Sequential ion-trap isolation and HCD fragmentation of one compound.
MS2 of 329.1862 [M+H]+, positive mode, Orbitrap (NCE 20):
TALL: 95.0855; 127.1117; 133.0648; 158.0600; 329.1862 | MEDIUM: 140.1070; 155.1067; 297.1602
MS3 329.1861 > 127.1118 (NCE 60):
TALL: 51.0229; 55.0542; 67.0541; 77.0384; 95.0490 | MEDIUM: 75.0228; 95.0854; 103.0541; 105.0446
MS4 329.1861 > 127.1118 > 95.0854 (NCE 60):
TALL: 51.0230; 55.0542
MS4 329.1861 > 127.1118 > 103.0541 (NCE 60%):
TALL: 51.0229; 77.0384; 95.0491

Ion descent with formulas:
C19H25N2O3+ -(C11H10N2O2)-> C8H15O+ -(CH4O)-> C7H11+
C19H25N2O3+ -(C11H10N2O2)-> C8H15O+ -(H8O)-> C8H7+
formula	C19H24N2O3
smiles	COCCC1(c2nc(C3CCOc4ccccc43)no2)CCCC1
